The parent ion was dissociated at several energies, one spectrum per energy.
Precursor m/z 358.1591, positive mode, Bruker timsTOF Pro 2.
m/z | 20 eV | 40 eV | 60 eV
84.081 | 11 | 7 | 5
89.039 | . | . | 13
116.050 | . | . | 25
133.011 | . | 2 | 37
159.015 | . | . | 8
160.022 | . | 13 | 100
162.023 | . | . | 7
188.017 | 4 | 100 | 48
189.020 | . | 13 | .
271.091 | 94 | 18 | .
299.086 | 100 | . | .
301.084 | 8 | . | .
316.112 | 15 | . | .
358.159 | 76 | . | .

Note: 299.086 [C16H15N2O2S+] is the top peak at low CE, replaced by 160.022 [C9H6NS+] once the energy is high.
adduct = [M+H]+
fragments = 316.112 C16H18N3O2S+, 299.086 C16H15N2O2S+, 271.091 C15H15N2OS+, 188.017 C10H6NOS+, 160.022 C9H6NS+, 84.081 C5H10N+
formula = C19H23N3O2S
smiles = CC(C)N1C(=O)CN(C(=O)c2nc(-c3ccccc3)cs2)CC1(C)C
